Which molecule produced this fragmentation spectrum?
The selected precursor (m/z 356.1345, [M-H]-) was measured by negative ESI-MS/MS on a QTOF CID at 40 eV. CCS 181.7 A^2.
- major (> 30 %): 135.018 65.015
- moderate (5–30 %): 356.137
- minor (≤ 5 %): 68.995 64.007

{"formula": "C15H18F3N5O2", "rdbe": "8", "smiles": "Cn1nccc1C1OCCCC1CNC(=O)c1cc(C(F)(F)F)n[nH]1"}
